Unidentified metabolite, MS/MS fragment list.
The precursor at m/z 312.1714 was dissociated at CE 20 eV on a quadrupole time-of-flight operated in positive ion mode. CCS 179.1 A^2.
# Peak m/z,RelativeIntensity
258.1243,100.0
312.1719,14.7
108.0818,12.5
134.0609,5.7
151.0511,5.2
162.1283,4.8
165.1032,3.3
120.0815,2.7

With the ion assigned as [M+H]+, the free molecule has mass 312.1714 - 1.0073 = 311.1641.
Accurate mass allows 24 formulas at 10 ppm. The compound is C18H21N3O2 (+2.4 ppm, 10 rings plus double bonds).
Main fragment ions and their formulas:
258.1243 C14H16N3O2+, loss of C4H6
165.1032 C9H13N2O+, loss of C9H9NO
151.0511 C7H7N2O2+, loss of C11H15N
134.0609 C8H8NO+, loss of C10H14N2O
108.0818 C7H10N+, loss of C11H12N2O2
Cleaved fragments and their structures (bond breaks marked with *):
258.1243 *Oc1cc(CNC(=O)c2cccn2C2CC2)ccn1
165.1032 *CNC(=O)c1cccn1C1CC1
151.0511 *Oc1cc(CNC(*)=O)ccn1
134.0609 *C(=O)c1cccn1C1CC1
Best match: O=C(NCc1ccnc(OCC2CC2)c1)c1cccn1C1CC1 [C18H21N3O2]
